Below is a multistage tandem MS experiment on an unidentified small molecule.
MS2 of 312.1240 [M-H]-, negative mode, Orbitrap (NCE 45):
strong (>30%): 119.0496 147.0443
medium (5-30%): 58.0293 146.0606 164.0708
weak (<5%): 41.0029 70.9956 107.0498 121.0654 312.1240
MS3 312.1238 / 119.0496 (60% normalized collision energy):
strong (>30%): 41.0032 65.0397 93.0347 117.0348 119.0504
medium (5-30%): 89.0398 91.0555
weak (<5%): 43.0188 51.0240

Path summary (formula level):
C18H18NO4-, minus C10H11NO3 gives C8H7O-
Q: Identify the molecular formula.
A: C18H19NO4
Q: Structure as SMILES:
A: O=C(NCCc1ccc2c(c1)OCO2)c1ccccc1CCO
